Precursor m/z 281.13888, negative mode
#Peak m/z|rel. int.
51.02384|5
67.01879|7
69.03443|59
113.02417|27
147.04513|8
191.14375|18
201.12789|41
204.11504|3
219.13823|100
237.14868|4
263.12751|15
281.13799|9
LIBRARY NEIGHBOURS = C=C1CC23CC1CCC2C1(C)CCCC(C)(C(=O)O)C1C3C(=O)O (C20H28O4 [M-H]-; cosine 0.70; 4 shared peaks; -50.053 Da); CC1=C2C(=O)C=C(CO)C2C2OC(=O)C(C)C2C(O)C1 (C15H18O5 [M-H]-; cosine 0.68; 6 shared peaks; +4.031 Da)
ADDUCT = [M-H]-
FORMULA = C15H22O5
PRECURSOR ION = C15H21O5-
CLASS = Lipids and lipid-like molecules > Prenol lipids > Terpene lactones
NP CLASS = Terpenoids > Sesquiterpenoids
GROUPS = lactone; alcohol
SMILES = CC1(C)CC2C(O)C3=C(CC(C)(O)C2C1)C(=O)OC3O
NAME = Lactarolide a
MAIN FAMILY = Russulaceae
INSTRUMENT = Orbitrap ID-X, MSn scans merged into one pseudo-MS2
COLLISION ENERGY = merged NCE 20/30/40/60
